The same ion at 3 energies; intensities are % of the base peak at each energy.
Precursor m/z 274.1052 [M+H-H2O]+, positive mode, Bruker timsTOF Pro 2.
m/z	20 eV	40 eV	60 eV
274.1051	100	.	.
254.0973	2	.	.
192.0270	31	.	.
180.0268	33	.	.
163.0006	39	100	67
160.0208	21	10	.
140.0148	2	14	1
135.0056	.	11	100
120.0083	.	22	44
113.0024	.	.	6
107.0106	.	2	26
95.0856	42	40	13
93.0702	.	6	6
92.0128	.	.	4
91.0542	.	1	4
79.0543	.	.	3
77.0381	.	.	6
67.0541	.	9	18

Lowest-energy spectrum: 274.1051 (C13H15F3NO2+) on top. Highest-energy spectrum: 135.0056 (C5H2F3O+) on top.
{"formula": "C13H16F3NO3", "smiles": "O=C(NCC1CCCCC1O)c1ccoc1C(F)(F)F"}
